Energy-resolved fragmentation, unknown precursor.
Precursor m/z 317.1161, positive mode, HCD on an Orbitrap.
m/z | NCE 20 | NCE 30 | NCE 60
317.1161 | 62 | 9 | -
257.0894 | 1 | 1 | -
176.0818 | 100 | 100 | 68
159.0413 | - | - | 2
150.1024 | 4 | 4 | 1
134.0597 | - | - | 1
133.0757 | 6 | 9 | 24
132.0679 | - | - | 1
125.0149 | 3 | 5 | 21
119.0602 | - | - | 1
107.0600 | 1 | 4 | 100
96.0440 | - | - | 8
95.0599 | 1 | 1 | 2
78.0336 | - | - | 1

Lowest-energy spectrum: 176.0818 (C9H10N3O+) on top. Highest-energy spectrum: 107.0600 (C6H7N2+) on top.
- What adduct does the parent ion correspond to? [M+H]+
- Write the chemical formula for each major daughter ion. 176.0818 C9H10N3O+; 133.0757 C8H9N2+; 125.0149 C7H6Cl+; 107.0600 C6H7N2+
- Which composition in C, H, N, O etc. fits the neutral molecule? C16H17ClN4O
- Top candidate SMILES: c1ccnc(N2CC(NC(=O)NCc3ccc(Cl)cc3)C2)c1
- Chemical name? 1-[(4-chlorophenyl)methyl]-3-[1-(pyridin-2-yl)azetidin-3-yl]urea
